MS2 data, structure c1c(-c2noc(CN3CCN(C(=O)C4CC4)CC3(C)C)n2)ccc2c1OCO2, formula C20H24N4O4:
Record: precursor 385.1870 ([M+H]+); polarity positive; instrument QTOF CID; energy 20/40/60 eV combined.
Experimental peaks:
  385.1875|0.20 C20H25N4O4+
  314.1146|0.14 C16H16N3O4+
  195.1502|1.00 C11H19N2O+
  166.1233|0.92 C10H16NO+
  127.1233|0.13 C7H15N2+
  112.0761|0.05 C6H10NO+
  98.0967|0.05 C6H12N+
